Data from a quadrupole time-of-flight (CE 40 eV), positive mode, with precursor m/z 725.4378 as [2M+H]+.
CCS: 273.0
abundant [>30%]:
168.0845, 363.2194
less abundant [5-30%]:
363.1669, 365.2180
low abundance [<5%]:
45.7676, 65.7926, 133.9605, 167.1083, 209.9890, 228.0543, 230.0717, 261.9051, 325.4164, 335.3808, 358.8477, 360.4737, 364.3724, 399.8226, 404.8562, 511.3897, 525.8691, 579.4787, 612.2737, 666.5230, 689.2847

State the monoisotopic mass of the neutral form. 362.2140. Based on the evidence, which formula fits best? C19H30N4OS. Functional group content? amide; pyrazole; thiazole. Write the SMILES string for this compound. CCC(C)n1nc(C(=O)N(C)C(C)c2sc(C(C)C)nc2C)cc1C.
